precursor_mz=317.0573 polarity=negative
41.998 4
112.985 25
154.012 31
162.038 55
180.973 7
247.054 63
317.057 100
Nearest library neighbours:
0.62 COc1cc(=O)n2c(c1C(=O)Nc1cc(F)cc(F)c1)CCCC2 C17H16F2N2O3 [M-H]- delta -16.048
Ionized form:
[M-H]-
Give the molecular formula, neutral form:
C13H13F3N2O2S
Groups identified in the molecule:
amide, alcohol, thiophene, trifluoromethyl
What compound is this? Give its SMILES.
Cc1ccc(-c2c[nH]cc2C(=O)NCC(O)C(F)(F)F)s1
Which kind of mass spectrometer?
Orbitrap ID-X
Which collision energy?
20% (normalized)
